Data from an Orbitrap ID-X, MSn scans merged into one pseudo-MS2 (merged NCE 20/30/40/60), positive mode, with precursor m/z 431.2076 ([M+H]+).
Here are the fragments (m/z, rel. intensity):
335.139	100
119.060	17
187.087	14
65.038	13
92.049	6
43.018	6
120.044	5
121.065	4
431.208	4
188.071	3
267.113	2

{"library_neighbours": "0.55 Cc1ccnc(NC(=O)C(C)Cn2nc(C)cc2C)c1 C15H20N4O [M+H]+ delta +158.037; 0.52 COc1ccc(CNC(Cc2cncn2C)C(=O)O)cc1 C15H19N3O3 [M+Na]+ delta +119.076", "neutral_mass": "430.2005", "formula": "C25H26N4O3", "fragments": "335.139 C20H19N2O3+; 187.087 C11H11N2O+; 92.049 C6H6N+; 65.038 C5H5+; 43.018 C2H3O+", "diagnostic_ions": "121.065 = methoxybenzyl", "smiles": "COc1ccc(CC(=O)Nc2ccc(-c3nc(Cn4nc(C)cc4C)c(C)o3)cc2)cc1"}
